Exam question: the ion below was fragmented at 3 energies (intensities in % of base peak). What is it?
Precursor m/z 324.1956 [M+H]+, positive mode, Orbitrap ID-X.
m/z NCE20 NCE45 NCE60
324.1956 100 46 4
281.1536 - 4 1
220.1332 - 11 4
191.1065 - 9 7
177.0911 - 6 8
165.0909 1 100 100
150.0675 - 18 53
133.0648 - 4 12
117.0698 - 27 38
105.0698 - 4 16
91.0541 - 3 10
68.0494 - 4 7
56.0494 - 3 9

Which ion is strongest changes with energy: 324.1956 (C21H26NO2+) at the low end, 165.0909 (C10H13O2+) at the high end.
1. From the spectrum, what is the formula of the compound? C21H25NO2
2. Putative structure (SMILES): COc1cc2c(cc1OC)C1CC(c3ccccc3)CCN1CC2
